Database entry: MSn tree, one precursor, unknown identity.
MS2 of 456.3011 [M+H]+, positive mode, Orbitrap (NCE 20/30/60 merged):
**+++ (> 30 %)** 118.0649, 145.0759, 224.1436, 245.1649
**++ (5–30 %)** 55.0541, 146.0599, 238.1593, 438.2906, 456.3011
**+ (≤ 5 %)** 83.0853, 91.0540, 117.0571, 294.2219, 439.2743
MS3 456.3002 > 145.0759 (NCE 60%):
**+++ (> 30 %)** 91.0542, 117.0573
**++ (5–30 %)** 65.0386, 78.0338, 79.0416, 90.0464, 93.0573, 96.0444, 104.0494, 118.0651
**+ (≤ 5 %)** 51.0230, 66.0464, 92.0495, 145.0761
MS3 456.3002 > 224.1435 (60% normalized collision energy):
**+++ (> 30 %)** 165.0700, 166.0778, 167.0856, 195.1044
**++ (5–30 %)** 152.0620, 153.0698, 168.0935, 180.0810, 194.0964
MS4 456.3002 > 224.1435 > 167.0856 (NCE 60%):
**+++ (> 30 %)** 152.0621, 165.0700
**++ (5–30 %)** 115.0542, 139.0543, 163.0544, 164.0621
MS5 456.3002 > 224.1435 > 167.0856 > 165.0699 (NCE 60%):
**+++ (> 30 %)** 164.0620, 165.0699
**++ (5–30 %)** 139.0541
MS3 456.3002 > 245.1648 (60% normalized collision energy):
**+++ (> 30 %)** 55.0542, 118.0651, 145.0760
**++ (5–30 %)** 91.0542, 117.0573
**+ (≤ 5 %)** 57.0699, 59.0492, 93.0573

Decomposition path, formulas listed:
C30H38N3O+ -(C21H29NO)-> C9H9N2+
C30H38N3O+ -(C14H20N2O)-> C16H18N+ -(C3H7N)-> C13H11+ -(H2)-> C13H9+
C30H38N3O+ -(C15H17N)-> C15H21N2O+
- Neutral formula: C30H37N3O
- Name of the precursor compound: (1R,2R)-2-PCCA
- Deduced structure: C(=O)(C1CC1c1ccccn1)N(CC(N)C(C)CC)c1ccc(-c2ccc(CCC)cc2)cc1
